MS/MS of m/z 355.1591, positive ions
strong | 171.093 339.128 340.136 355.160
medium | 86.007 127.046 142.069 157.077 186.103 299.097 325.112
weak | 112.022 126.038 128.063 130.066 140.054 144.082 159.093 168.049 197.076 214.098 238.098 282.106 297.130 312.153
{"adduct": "[M+H]+", "formula": "C19H22N4OS", "smiles": "Cn1nccc1-c1ccc(CNC(=O)c2cnc(C(C)(C)C)s2)cc1", "name": "2-tert-butyl-N-{[4-(1-methyl-1H-pyrazol-5-yl)phenyl]methyl}-1,3-thiazole-5-carboxamide", "instrument": "Bruker timsTOF Pro 2", "collision_energy": "40 eV", "ccs": "204.3"}
